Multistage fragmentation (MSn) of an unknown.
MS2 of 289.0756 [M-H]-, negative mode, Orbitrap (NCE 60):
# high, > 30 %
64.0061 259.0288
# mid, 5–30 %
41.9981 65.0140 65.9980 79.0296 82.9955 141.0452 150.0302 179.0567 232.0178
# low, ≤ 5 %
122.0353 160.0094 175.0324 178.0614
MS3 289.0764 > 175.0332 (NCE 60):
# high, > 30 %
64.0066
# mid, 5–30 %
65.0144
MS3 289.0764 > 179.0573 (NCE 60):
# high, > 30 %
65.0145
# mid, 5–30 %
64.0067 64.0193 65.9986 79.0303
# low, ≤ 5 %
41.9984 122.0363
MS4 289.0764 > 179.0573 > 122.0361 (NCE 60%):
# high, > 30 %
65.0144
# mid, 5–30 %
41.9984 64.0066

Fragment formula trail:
C13H13N4O2S- -(C6H6S)-> C7H7N4O2- -(C2H3NO)-> C5H4N3O-
Q: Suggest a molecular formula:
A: C13H14N4O2S
Q: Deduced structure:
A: CC(Nc1c(C#N)c(=O)n(C)c(=O)n1C)c1ccsc1
Q: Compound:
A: 1,3-dimethyl-2,4-dioxo-6-{[1-(thiophen-3-yl)ethyl]amino}-1,2,3,4-tetrahydropyrimidine-5-carbonitrile
